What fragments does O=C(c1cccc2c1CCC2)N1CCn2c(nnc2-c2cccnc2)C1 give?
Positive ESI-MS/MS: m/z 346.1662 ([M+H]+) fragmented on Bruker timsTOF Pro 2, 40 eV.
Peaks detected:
91.0550  4 <C7H7+>
115.0548  13 <C9H7+>
117.0705  49 <C9H9+>
145.0653  100 <C10H9O+>
346.1673  5 <C20H20N5O+>
Collision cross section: 188.6
